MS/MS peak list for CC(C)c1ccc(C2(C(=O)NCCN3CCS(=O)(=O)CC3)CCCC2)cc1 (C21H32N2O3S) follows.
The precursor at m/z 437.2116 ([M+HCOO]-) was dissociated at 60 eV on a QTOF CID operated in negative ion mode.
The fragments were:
mz,intensity
90.9851,17
79.0244,4
78.9850,100
63.9598,19
